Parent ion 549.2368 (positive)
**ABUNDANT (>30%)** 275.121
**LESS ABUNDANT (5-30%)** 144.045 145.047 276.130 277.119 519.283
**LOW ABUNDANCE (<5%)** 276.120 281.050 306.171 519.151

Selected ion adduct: [2M+H]+
Provide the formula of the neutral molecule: C15H18N2OS
Can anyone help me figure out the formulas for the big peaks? 275.121 C15H19N2OS+; 144.045 C9H6NO+
Structure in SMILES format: CC1SCCN(C(=O)c2cccc3cc[nH]c23)C1C
Which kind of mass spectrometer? Bruker timsTOF Pro 2
Collision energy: 20/40/60 eV combined
CCS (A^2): 214.2
